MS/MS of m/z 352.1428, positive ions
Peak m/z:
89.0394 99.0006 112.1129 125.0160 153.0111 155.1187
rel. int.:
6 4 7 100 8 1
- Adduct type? [M+H]+
- Which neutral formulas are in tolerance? C8H24ClFN7O3P (+1.3 ppm), C17H22ClN3O3 (+1.6 ppm), C11H20F2N7O2P (-8.2 ppm); 68 CHNOPSFCl formulas within 10 ppm
- Give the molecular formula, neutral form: C17H22ClN3O3
- Which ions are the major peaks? 153.0111 C8H6ClO+, 125.0160 C7H6Cl+, 112.1129 C7H14N+, 99.0006 C5H4Cl+, 89.0394 C7H5+
- Notes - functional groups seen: amide; secondary amine; benzene ring; aryl chloride
- Output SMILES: O=C(NCC1CCCNCC1)C(=O)NC1COc2ccc(Cl)cc21
- Which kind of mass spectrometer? Bruker timsTOF Pro 2
- Collision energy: 60 eV
- Collision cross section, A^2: 185.8
